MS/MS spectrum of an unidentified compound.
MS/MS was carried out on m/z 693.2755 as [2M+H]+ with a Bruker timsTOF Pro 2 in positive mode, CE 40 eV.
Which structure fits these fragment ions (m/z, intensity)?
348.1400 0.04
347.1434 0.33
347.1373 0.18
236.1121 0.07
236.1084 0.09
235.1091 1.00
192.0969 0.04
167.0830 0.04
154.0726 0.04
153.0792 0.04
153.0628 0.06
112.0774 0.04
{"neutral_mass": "346.1329", "formula": "C18H19FN2O4", "rdbe": "10", "smiles": "O(Cc1ccc(C(=O)NC2CCC(=O)N(C)C2)o1)c1ccc(F)cc1"}
